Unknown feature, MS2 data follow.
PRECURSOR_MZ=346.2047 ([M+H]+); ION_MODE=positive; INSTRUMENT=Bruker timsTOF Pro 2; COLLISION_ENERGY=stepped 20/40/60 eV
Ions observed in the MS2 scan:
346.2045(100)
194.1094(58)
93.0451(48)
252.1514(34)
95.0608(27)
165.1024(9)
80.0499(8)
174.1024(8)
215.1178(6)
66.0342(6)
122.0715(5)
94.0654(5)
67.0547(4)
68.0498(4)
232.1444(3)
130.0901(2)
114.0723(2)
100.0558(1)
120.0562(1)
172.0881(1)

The [M+H]+ assignment implies a neutral mass of 346.2047 - 1.0073 = 345.1974 Da.
Within 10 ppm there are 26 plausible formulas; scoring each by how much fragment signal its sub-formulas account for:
C15H25F2N5O2 -0.6 ppm, 93%
C20H28ClN3 +0.7 ppm, 97%
C18H24FN5O +2.7 ppm, 100%
C18H27N5S -3.7 ppm, 97%
C21H23N5 +6.0 ppm, 97%
The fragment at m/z 232.1444 argues against C21H23N5, since only C18H24FN5O gives a fit, namely C13H18N3O+.
Most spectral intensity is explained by C18H24FN5O; it sits at +2.7 ppm with RDBE 9.
Formulas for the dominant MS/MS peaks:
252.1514 C13H19FN3O+, loss of C5H6N2
194.1094 C10H13FN3+, loss of C8H12N2O
174.1024 C10H12N3+, loss of C8H13FN2O
165.1024 C9H13N2O+, loss of C9H12FN3
95.0608 C5H7N2+, loss of C13H18FN3O
93.0451 C5H5N2+, loss of C13H20FN3O
80.0499 C5H6N+, loss of C13H19FN4O
Fragment-to-structure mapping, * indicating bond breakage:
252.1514 *N1CC(F)CC1CN(C)C(=O)C1(C#N)CCCC1
194.1094 *CC1CC(F)CN1Cc1cncnc1
174.1024 *CC1CC(*)CN1Cc1cncnc1
165.1024 *CN(C)C(=O)C1(C#N)CCCC1
The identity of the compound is CN(CC1CC(F)CN1Cc1cncnc1)C(=O)C1(C#N)CCCC1, formula C18H24FN5O.
